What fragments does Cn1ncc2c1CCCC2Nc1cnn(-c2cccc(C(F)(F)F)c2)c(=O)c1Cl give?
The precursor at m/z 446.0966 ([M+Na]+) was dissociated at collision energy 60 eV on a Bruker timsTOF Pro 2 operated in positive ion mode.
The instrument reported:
135.092,100 "C8H11N2+"
94.066,33
79.043,11
120.069,2
CCS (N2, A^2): 211.9
